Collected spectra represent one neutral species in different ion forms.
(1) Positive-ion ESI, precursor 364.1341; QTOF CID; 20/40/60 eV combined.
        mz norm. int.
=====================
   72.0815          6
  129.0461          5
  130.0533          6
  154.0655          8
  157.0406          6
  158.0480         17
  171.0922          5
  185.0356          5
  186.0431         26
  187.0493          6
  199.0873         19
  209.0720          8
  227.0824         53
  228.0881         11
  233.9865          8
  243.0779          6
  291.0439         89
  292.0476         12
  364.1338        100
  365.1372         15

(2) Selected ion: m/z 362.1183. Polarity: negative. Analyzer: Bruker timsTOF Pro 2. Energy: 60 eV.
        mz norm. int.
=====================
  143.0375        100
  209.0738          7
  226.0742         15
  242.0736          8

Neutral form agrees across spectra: 363.1268 from 364.1341 as [M+H]+, 363.1256 from 362.1183 as [M-H]-.
What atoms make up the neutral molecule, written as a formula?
C17H21N3O4S
What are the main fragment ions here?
from the [M-H]- precursor, 226.0742 C13H10N2O2-, 209.0738 C10H13N2OS-
Give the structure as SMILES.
C=CCNC(=O)c1cc(O)nc2ccc(S(=O)(=O)N(CC)CC)cc12
